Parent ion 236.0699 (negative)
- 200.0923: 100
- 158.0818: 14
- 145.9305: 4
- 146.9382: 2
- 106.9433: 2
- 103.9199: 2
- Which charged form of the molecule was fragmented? [M+Cl]-
- Monoisotopic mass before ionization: 201.1001
- Formula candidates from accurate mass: C9H15NO4 (+1.9 ppm), C10H11N5 (-4.7 ppm)
- Based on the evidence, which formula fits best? C9H15NO4
- Exercise: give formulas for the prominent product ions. 200.0923 C9H14NO4-, 158.0818 C7H12NO3-
- MS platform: Orbitrap ID-X
- Collision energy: 20% (normalized)
